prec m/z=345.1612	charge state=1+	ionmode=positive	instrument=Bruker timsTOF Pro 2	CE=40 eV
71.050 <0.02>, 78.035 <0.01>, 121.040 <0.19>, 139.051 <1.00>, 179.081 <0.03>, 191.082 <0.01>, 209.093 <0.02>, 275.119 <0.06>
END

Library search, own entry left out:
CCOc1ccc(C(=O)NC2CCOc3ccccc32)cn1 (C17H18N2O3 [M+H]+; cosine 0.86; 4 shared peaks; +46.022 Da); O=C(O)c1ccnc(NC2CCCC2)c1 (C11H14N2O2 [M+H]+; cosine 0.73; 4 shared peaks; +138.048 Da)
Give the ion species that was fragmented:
[M+H-2H2O]+
Exact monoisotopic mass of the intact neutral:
380.1736
Formulas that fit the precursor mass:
C22H24N2O4 (+3.8 ppm), C12H26Cl2N10 (+8.3 ppm), C16H26F6O3 (-9.4 ppm); 85 CHNOPSFCl formulas within 10 ppm
Provide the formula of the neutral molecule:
C22H24N2O4
Which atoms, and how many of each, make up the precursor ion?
C22H21N2O2+
Which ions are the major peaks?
275.119 C18H15N2O+; 139.051 C6H7N2O2+; 121.040 C6H5N2O+
Which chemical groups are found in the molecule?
carboxylic acid, amide, lactam, benzene ring
What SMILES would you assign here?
Cc1ccccc1C(CC(=O)O)NC(=O)CCN1C(=O)CCc2ccccc21
Name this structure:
3-(2-methylphenyl)-3-[3-(2-oxo-1,2,3,4-tetrahydroquinolin-1-yl)propanamido]propanoic acid
